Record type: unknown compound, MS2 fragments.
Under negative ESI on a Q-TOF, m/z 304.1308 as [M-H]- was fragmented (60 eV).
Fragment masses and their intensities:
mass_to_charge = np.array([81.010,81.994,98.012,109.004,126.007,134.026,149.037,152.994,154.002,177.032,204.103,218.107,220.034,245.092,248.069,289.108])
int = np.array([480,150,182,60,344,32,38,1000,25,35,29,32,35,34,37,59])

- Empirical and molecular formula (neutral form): C15H19N3O4
- Assigned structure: c1(=O)[nH]c(C(=O)N2CC3C4CCC(C4)C3C2)c(OC)c(=O)[nH]1
- Name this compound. 6-{4-azatricyclo[5.2.1.0,2,6]decane-4-carbonyl}-5-methoxy-1,2,3,4-tetrahydropyrimidine-2,4-dione
